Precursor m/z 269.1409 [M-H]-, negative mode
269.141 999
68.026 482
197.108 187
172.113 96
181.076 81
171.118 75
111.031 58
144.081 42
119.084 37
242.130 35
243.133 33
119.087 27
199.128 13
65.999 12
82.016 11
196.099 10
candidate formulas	C15H18N4O (+0.4 ppm), C10H18F4N4 (+5.2 ppm), C9H23ClN4O3 (+8.5 ppm); 16 CHNOPSFCl formulas within 10 ppm
formula	C15H18N4O
smiles	CC1(C)CCC(NC(=O)c2c[nH]nn2)c2ccccc21
instrument	Bruker timsTOF Pro 2
collision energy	40 eV
ccs	174.1
